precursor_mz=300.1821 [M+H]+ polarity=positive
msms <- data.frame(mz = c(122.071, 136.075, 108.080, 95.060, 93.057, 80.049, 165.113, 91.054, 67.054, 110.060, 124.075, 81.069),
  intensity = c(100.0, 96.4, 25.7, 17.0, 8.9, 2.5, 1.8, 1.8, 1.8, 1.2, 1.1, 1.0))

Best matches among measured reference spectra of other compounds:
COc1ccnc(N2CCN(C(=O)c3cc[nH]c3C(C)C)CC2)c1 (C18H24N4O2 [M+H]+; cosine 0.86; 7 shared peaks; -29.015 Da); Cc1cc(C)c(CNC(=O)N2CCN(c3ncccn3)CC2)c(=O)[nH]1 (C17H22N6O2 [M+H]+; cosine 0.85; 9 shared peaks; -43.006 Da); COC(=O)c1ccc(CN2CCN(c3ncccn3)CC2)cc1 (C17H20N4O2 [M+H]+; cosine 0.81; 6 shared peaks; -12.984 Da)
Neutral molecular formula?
C16H21N5O
Structure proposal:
Cc1cc(C)c(CNc2ncnc3c2CN(C)CC3)c(=O)[nH]1
What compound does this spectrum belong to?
4,6-dimethyl-3-[({6-methyl-5H,6H,7H,8H-pyrido[4,3-d]pyrimidin-4-yl}amino)methyl]-1,2-dihydropyridin-2-one
Instrument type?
Orbitrap ID-X
Energy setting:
NCE 60
